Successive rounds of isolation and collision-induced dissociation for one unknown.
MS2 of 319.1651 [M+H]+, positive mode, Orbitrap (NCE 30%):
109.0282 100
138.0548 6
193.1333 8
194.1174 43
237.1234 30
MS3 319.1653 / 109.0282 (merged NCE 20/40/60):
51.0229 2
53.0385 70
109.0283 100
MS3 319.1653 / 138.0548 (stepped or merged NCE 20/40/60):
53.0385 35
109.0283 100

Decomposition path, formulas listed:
C17H23N2O4+, minus C11H18N2O2 gives C6H5O2+
C17H23N2O4+, minus C10H15NO2 gives C7H8NO2+
{"formula": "C17H22N2O4", "smiles": "Cc1ccc(C(=O)NCC(C)(C)CNC(=O)c2ccc(C)o2)o1"}
